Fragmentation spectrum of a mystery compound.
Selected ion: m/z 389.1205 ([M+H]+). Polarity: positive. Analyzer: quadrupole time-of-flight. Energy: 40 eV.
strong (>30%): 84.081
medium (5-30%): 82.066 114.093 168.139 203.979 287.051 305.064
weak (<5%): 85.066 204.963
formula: C16H24N2O5S2
smiles: Cc1csc(C(=O)O)c1S(=O)(=O)NC1CCN(C(=O)C(C)(C)C)CC1
